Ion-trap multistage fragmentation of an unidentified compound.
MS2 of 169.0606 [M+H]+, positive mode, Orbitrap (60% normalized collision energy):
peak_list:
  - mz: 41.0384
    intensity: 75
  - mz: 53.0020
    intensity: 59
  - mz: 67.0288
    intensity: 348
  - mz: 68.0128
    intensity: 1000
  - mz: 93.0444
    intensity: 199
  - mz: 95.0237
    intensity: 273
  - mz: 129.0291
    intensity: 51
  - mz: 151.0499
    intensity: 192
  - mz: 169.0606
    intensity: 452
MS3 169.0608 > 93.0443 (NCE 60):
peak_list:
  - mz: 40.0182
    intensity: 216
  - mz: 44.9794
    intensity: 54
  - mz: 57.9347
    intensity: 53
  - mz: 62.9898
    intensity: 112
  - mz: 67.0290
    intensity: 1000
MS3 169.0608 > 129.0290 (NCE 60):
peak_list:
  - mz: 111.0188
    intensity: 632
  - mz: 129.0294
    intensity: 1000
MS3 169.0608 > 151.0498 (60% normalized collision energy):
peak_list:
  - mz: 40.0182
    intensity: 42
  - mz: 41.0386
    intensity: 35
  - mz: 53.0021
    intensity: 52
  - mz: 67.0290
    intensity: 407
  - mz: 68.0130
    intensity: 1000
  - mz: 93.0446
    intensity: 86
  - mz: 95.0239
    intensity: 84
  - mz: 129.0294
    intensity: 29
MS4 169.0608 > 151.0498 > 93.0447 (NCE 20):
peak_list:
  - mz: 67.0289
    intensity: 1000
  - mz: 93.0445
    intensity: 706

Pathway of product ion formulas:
C7H9N2O3+ -(C2H4O3)-> C5H5N2+
C7H9N2O3+ -(C3H4)-> C4H5N2O3+
C7H9N2O3+ -(H2O)-> C7H7N2O2+ -(C2H2O2)-> C5H5N2+
Q: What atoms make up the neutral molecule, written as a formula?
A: C7H8N2O3
Q: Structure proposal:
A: O=C(O)c1cc2n(n1)CCCO2
